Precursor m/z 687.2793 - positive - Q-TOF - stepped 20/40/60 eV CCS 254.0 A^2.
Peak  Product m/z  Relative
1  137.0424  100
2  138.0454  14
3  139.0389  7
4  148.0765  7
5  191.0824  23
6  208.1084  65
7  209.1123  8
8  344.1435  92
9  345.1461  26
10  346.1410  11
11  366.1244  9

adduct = [2M+H]+
neutral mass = 343.1354
formula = C18H21N3O2S
smiles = CNC(=O)c1ccc(CNC(=O)NC2CCCc3sccc32)cc1
